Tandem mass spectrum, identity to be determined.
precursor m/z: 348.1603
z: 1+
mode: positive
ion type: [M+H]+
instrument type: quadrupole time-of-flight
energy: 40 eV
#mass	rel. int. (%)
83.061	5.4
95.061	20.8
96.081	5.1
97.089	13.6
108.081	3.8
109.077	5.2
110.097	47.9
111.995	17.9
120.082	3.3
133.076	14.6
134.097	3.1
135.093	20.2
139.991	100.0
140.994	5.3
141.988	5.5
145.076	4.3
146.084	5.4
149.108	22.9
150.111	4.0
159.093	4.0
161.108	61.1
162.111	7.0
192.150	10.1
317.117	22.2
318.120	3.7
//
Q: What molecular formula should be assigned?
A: C17H22ClN5O
Q: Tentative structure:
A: CN1CCCC(CNC(=O)c2ccncc2Cl)C1c1ccnn1C
